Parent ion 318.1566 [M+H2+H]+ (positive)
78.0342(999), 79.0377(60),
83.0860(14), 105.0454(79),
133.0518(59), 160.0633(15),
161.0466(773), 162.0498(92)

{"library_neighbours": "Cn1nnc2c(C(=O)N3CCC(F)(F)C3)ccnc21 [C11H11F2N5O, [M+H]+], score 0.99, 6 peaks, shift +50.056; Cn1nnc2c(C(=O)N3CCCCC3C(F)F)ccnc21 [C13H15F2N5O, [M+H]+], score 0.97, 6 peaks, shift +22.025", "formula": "C15H17N5O3", "fragments": "161.0466 C7H5N4O+; 133.0518 C6H5N4+; 105.0454 C6H5N2+; 78.0342 C5H4N+", "groups": "amide, piperazine, furan, pyrimidine", "smiles": "c1cnc(N2CCN(C(=O)CNC(=O)c3ccco3)CC2)nc1", "instrument": "Bruker timsTOF Pro 2", "collision_energy": "60 eV", "ccs": "168.8"}
